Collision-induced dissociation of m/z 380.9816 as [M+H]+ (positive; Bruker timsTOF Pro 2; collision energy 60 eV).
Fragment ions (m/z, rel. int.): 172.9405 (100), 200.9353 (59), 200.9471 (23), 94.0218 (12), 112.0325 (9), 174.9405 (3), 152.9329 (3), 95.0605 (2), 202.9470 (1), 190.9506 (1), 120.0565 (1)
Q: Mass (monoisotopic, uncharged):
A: 379.9743
Q: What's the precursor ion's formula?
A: C14H11BrFN4OS+
Q: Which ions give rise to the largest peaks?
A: 200.9353 C7H3BrFO+; 172.9405 C6H3BrF+; 94.0218 C6H3F+
Q: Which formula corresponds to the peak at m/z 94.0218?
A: C6H3F+
Q: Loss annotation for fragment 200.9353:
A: C7H8N4S
Q: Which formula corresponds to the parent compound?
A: C14H10BrFN4OS
Q: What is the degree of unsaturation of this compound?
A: 11
Q: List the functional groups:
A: amide; benzene ring; pyrazole; thiazole; aryl fluoride; aryl bromide
Q: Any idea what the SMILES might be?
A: Cn1cc(-c2csc(NC(=O)c3cc(F)ccc3Br)n2)cn1
